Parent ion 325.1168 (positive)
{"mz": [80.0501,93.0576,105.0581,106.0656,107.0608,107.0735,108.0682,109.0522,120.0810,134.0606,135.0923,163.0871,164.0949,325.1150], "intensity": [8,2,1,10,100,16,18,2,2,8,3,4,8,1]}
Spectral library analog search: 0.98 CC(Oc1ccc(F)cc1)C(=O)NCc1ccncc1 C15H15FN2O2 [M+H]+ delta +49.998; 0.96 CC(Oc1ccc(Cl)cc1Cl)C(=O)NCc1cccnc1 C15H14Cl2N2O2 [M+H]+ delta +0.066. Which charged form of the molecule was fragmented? [M+H]+. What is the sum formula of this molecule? C16H15F3N2O2. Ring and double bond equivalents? 9. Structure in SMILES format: CC(Oc1ccccc1C(F)(F)F)C(=O)NCc1ccncc1. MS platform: Bruker timsTOF Pro 2. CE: 40 eV. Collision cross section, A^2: 175.2.
